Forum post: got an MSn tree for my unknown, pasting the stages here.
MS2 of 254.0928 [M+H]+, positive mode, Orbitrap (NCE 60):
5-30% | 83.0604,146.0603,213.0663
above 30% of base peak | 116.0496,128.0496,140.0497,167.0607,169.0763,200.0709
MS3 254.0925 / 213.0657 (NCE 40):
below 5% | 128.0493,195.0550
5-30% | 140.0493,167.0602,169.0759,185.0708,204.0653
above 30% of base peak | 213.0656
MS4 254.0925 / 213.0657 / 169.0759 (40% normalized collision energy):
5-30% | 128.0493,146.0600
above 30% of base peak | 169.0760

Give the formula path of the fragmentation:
C14H12N3O2+, minus C2H3N gives C12H9N2O2+, minus CO2 gives C11H9N2+
Question: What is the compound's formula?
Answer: C14H11N3O2
Question: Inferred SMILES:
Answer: Cc1nccn1-c1cc(C(=O)O)c2ccccc2n1
